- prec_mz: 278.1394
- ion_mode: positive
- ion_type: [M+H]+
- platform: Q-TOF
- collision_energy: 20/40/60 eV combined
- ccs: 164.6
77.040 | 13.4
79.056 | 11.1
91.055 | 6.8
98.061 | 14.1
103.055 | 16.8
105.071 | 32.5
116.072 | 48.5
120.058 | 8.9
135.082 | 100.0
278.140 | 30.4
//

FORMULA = C15H19NO4
FRAGMENTS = 135.082 C9H11O+, 120.058 C8H8O+, 116.072 C5H10NO2+, 105.071 C8H9+, 103.055 C8H7+, 98.061 C5H8NO+, 79.056 C6H7+, 77.040 C6H5+
DIAGNOSTIC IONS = 91.055 = benzyl/tropylium; 77.040 = phenyl
SMILES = COc1cccc(C(C)C(=O)N2CCC(C(=O)O)C2)c1
NAME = 1-[2-(3-methoxyphenyl)propanoyl]pyrrolidine-3-carboxylic acid
